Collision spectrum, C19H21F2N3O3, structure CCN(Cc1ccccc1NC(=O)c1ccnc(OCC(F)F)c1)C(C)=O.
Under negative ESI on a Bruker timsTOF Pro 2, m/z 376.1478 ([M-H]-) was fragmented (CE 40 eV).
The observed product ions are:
86.0611:87[C4H8NO-] 90.0351:61[C6H4N-] 93.0219:208[C5H3NO-] 94.0306:21 118.0299:300[C7H4NO-] 138.0365:161[C7H5FNO-] 147.0928:64[C9H11N2-] 158.0427:682[C7H6F2NO-] 175.0886:82 229.0792:49 268.1093:88[C15H14N3O2-] 294.1247:265[C17H16N3O2-] 310.1216:21[C17H16N3O3-] 314.1306:54[C17H17FN3O2-] 334.1370:999[C17H18F2N3O2-] 336.1371:26[C19H18N3O3-]
